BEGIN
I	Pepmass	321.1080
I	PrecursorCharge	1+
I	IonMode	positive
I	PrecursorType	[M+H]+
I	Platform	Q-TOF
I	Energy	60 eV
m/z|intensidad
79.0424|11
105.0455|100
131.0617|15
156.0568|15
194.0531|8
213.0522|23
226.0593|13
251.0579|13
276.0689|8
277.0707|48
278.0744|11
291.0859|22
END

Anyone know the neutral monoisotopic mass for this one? 320.0997. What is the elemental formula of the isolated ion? C14H12F3N6+. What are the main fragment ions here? 226.0593 C10H7F3N3+, 156.0568 C9H6N3+. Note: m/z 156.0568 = C9H6N3+. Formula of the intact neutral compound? C14H11F3N6. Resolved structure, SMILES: Cc1n[nH]cc1Nc1cc(C(F)(F)F)nc(-c2ccncc2)n1. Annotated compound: N-(3-methyl-1H-pyrazol-4-yl)-2-(pyridin-4-yl)-6-(trifluoromethyl)pyrimidin-4-amine.
